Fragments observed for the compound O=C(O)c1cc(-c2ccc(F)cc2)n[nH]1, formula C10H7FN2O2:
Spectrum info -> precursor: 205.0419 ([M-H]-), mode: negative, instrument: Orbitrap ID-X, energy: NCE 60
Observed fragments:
m/z	intensity	annotation
40.0189	999
65.0140	398	C3HN2-
100.0189	145
120.0251	39
